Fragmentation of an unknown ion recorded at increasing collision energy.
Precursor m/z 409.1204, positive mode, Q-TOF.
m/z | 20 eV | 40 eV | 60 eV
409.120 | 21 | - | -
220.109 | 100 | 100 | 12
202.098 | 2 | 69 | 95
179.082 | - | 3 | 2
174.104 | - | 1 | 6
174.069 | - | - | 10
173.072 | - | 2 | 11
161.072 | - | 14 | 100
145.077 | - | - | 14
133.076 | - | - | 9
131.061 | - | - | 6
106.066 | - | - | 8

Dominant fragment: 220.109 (C11H14N3O2+) at low energy, 161.072 (C9H9N2O+) at high energy.
adduct: [M+H]+
fragments: 220.109 C11H14N3O2+, 202.098 C11H12N3O+, 173.072 C10H9N2O+, 161.072 C9H9N2O+, 145.077 C9H9N2+
formula: C19H22Cl2N4O2
smiles: CC(=O)NCC1CCn2ncc(C(=O)NCCc3ccc(Cl)cc3Cl)c2C1
